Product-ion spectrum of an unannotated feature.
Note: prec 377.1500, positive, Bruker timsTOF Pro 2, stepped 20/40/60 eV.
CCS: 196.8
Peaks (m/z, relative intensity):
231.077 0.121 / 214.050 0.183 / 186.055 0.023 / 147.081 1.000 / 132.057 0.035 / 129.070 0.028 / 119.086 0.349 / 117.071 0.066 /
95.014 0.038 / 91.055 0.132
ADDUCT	[M+H]+
FORMULA	C22H20N2O4
SMILES	Cc1cccc2c1OCCC2NC(=O)c1cccc(NC(=O)c2ccco2)c1
